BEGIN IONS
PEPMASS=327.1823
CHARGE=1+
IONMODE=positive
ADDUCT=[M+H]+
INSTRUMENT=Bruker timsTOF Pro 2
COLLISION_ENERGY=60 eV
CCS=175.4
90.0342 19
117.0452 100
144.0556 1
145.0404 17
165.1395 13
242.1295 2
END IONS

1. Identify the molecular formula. C18H22N4O2
2. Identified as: 1-[(1-{pyrrolo[1,2-c]pyrimidine-3-carbonyl}piperidin-2-yl)methyl]pyrrolidin-2-one
3. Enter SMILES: O=C1CCCN1CC1CCCCN1C(=O)c1cc2cccn2cn1
